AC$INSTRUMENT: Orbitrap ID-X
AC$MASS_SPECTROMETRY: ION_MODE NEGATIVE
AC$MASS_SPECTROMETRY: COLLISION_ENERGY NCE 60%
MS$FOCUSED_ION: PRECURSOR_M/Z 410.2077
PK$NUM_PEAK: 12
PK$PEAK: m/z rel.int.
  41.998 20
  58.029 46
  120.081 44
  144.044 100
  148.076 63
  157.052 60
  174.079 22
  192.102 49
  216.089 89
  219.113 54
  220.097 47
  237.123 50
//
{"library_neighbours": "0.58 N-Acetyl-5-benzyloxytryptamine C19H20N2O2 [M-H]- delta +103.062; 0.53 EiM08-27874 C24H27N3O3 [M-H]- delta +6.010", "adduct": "[M-H]-", "formula": "C23H29N3O4", "diagnostic_ions": "41.998 = cyanate", "class": "Indoles and derivatives", "name": "ETHYL 5-(2-{[2-(5-METHOXY-1H-INDOL-3-YL)ETHYL]CARBAMOYL}ETHYL)-2,4-DIMETHYL-1H-PYRROLE-3-CARBOXYLATE", "smiles": "CCOC(=O)c1c(C)[nH]c(CCC(=O)NCCc2c[nH]c3ccc(OC)cc23)c1C"}
